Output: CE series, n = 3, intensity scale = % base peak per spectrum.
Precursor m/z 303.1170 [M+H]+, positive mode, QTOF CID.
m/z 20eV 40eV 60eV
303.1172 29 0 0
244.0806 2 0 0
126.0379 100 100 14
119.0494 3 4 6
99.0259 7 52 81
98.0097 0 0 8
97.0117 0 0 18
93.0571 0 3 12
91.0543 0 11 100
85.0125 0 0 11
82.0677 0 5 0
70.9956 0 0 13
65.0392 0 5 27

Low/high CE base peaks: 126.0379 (C6H8NS+) / 91.0543 (C7H7+).
Major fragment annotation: 126.0379 C6H8NS+; 97.0117 C5H5S+; 91.0543 C7H7+; 65.0392 C5H5+. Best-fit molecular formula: C16H18N2O2S. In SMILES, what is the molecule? CCc1cnc(CN(C)C(=O)C2Cc3ccccc3O2)s1.
